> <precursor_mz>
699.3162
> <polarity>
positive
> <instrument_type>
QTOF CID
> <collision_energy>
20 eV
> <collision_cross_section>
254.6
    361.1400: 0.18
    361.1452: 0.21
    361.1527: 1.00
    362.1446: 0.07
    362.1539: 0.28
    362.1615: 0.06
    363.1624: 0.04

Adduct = [2M+Na]+
Formula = C20H22N2O3
Fragments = 361.1527 C20H22N2NaO3+
